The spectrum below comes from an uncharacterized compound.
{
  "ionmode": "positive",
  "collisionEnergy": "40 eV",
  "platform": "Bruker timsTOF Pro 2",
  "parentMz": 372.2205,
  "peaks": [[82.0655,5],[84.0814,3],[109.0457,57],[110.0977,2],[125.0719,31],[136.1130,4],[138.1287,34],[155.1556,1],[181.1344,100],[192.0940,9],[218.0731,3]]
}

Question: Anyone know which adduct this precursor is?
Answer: [M+H]+
Question: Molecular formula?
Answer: C20H26FN5O
Question: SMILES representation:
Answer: C=C(C)CN1CCC(NC(=O)Nc2ccnn2Cc2ccc(F)cc2)CC1
